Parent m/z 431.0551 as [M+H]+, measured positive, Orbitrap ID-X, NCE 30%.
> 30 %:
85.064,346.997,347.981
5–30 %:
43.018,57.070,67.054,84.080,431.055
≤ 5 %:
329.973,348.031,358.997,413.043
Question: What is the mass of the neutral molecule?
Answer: 430.0478
Question: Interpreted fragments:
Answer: 358.997 C16H6ClF2N4S+; 346.997 C12H7ClF3N4OS+; 329.973 C12H4ClF3N3OS+; 85.064 C5H9O+; 84.080 C5H10N+; 67.054 C5H7+; 57.070 C4H9+; 43.018 C2H3O+
Question: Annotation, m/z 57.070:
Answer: C4H9+
Question: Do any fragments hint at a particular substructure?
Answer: 57.070 = butyl cation
Question: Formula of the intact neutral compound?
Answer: C17H14ClF3N4O2S
Question: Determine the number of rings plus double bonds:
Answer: 11
Question: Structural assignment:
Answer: c1csc(-c2cc(C(F)(F)F)n3nc(C(=O)NCC4CCCO4)c(Cl)c3n2)c1
